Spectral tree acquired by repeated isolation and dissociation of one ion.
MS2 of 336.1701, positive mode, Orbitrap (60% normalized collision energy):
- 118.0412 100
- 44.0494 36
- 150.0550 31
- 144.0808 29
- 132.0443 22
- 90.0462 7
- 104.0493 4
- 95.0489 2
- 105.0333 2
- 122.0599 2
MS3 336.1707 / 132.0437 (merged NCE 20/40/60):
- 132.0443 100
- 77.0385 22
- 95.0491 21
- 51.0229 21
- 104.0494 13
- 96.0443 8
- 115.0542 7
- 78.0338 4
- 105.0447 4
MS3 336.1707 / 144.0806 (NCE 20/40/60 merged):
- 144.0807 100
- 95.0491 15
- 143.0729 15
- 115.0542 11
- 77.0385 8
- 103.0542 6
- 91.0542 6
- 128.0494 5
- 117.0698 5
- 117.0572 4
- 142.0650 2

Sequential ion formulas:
C20H22N3O2+, minus C12H16N2O gives C8H6NO+
C20H22N3O2+, minus C10H12N2O2 gives C10H10N+
By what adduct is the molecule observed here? [M+H]+
Empirical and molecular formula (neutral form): C20H21N3O2
Structural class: N-alkylindoles
What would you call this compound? Tubastatin A
Structure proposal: CN1CCc2c(c3ccccc3n2Cc2ccc(C(=O)NO)cc2)C1
